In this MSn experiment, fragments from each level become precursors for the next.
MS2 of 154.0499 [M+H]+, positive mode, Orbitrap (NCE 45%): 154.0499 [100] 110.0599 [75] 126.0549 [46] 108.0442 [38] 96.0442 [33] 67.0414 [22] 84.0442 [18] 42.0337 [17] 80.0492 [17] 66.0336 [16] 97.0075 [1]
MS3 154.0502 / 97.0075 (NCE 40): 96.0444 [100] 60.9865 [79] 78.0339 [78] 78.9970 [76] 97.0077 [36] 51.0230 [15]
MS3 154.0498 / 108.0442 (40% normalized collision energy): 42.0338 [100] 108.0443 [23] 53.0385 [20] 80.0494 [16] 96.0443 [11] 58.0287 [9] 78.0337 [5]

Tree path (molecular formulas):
C7H8NO3+, minus CH2O2 gives C6H6NO+
Q: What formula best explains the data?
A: C7H7NO3
Q: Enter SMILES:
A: Cn1ccc(C(=O)O)cc1=O
